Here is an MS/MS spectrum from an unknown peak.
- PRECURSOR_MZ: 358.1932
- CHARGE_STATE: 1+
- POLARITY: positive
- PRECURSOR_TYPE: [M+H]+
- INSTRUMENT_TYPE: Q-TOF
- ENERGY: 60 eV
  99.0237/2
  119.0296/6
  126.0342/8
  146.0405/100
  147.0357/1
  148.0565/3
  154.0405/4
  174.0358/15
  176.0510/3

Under [M+H]+, neutral M equals 358.1932 - 1.0073 = 357.1859 Da.
Only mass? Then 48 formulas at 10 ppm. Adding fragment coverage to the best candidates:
C14H32ClN3O3S +1.8 ppm, 88%
C20H24FN3O2 +1.9 ppm, 100%
C13H32N3O4PS +2.3 ppm, 87%
C12H31N5O3S2 -2.5 ppm, 90%
C20H27N3OS -4.4 ppm, 84%
The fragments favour C20H24FN3O2 (+1.9 ppm; RDBE 10).
Top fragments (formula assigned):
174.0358 C10H5FNO+, loss of C10H20N2O
148.0565 C9H7FN+, loss of C11H18N2O2
146.0405 C9H5FN+, loss of C11H20N2O2
126.0342 C9H4N+, loss of C11H21FN2O2
The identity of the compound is C1COCCN1CC1CCN(C(=O)c2cnc3ccc(F)cc3c2)CC1, formula C20H24FN3O2.
